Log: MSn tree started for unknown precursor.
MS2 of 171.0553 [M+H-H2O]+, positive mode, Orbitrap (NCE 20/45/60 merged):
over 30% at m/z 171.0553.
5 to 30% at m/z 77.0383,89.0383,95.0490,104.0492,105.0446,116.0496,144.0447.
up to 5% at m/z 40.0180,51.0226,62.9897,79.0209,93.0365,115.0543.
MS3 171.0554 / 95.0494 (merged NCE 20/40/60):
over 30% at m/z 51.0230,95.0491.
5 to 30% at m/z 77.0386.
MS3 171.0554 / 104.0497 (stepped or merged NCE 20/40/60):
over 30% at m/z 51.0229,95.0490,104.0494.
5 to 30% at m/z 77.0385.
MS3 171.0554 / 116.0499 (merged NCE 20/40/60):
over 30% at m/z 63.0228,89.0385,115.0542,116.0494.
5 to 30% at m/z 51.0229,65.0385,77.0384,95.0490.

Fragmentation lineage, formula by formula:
C10H7N2O+, minus C2HNO gives C8H6N+
FORMULA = C10H8N2O2
NAME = 3-phenyl-1H-pyrazole-4-carboxylic acid
SMILES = O=C(O)c1cn[nH]c1-c1ccccc1
